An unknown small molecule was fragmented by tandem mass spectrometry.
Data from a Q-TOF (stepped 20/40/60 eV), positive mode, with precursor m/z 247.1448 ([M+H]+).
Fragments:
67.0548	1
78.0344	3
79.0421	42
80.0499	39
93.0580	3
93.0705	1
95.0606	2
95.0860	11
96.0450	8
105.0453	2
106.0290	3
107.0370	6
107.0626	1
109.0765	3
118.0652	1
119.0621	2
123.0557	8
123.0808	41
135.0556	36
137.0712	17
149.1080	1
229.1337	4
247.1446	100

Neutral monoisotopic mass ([M+H]+): 247.1448 - 1.0073 = 246.1375 Da
8 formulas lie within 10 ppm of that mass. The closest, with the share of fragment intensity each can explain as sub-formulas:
C11H19FN2O3 -1.8 ppm, 64%
C14H18N2O2 +2.8 ppm, 97%
C9H19ClN6 +6.3 ppm, 49%
C7H15FN8O +9.1 ppm, 79%
Final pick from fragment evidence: C14H18N2O2, at +2.8 ppm, RDBE 7.
Key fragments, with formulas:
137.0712 C7H9N2O+, loss of C7H10O
135.0556 C7H7N2O+, loss of C7H12O
123.0808 C8H11O+, loss of C6H8N2O
123.0557 C6H7N2O+, loss of C8H12O
95.0860 C7H11+, loss of C7H8N2O2
80.0499 C5H6N+, loss of C9H13NO2
79.0421 C5H5N+, loss of C9H14NO2
Assign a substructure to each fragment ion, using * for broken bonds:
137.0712 *CNC(=O)c1ccncc1
135.0556 *CNC(=O)c1ccncc1
123.0808 *CC1CCOC1C(=C)C
123.0557 *NC(=O)c1ccncc1
Pretty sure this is C(NC(=O)c1ccncc1)C1CCOC1C(=C)C - formula checks out as C14H18N2O2.
